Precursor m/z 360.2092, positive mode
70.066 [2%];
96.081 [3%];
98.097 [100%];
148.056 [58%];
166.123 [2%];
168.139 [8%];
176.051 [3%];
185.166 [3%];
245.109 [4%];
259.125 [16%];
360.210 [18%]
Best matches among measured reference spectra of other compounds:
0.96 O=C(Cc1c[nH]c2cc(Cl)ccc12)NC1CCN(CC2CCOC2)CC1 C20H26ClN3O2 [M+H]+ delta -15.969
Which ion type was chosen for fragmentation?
[M+H]+
Calculate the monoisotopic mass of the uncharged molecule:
359.2009
Candidate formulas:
C11H29N5O8 (+0.9 ppm), C20H26FN3O2 (+2.8 ppm), C10H24F3N9O2 (+3.9 ppm), C15H27ClFN7 (+5.2 ppm), C10H30N7O5P (-7.5 ppm); 41 CHNOPSFCl formulas within 10 ppm
Empirical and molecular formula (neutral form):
C20H26FN3O2
Which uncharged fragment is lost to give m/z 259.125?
C5H11NO
Detected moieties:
amide; tertiary amine; benzene ring; indole; piperidine; aryl fluoride
Annotation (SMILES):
O=C(Cc1c[nH]c2ccc(F)cc12)NC1CCN(CC2CCOC2)CC1
MS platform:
Bruker timsTOF Pro 2
Collision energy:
40 eV
Collision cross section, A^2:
186.0
